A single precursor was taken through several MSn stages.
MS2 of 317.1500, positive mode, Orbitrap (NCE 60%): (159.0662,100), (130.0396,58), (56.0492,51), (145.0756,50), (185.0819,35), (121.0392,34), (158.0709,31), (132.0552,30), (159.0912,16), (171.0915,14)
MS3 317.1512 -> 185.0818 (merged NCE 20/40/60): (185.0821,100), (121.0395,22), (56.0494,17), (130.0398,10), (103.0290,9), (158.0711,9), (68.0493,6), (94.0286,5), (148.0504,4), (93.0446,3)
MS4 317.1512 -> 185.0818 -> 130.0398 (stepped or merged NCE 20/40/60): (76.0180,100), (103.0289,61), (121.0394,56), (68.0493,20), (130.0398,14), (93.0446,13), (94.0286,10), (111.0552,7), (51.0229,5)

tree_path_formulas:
C18H17N6+ -(C8H8N2)-> C10H9N4+ -(C3H5N)-> C7H4N3+
Which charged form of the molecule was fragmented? [M+H]+. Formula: C18H16N6. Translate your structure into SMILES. Cc1nc2ccccc2n1C1CN(c2ncnc3ncccc23)C1.
